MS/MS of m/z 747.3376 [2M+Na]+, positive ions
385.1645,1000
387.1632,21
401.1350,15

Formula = C21H22N4O2
Instrument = Bruker timsTOF Pro 2
Collision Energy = 40 eV
Ccs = 270.9
